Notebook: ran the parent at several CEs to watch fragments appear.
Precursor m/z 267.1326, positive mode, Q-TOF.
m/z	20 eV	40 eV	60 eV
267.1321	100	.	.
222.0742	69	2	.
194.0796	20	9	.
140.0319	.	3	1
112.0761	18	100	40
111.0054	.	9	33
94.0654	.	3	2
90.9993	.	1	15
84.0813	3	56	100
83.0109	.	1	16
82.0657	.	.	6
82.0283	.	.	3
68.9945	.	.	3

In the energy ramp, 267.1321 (C11H18F3N2O2+) starts as the base peak and 84.0813 (C5H10N+) ends as it.
Question: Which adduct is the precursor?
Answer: [M+H]+
Question: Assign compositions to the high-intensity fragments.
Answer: 222.0742 C9H11F3NO2+; 194.0796 C8H11F3NO+; 112.0761 C6H10NO+; 111.0054 C3H2F3O+; 90.9993 C3HF2O+; 84.0813 C5H10N+; 83.0109 C2H2F3+
Question: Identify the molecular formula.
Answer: C11H17F3N2O2
Question: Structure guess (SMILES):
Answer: CN(C)C(=O)C1CCCN(C(=O)CC(F)(F)F)C1
Question: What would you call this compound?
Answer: N,N-dimethyl-1-(3,3,3-trifluoropropanoyl)piperidine-3-carboxamide
